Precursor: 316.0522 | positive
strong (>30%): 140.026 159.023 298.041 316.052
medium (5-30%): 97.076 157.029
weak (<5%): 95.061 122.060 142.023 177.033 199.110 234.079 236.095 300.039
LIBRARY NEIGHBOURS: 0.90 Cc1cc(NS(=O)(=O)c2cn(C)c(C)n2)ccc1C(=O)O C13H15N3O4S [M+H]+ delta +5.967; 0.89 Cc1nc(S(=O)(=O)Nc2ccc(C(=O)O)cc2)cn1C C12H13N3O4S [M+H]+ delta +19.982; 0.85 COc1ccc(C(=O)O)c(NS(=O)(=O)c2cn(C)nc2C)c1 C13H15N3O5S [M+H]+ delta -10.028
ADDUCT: [M+H]+
NEUTRAL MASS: 315.0444
CANDIDATE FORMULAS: C12H14ClN3O3S (+1.5 ppm), C13H15ClNO4P (+7.0 ppm), C15H10FN3O2S (-9.1 ppm); 69 CHNOPSFCl formulas within 10 ppm
FORMULA: C12H14ClN3O3S
GROUPS: alcohol, aniline nitrogen, sulfonamide, benzene ring, imidazole, aryl chloride
SMILES: Cc1nc(S(=O)(=O)Nc2cccc(CO)c2Cl)cn1C
NAME: N-[2-chloro-3-(hydroxymethyl)phenyl]-1,2-dimethyl-1H-imidazole-4-sulfonamide
INSTRUMENT: Bruker timsTOF Pro 2
COLLISION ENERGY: 20 eV
CCS: 161.8
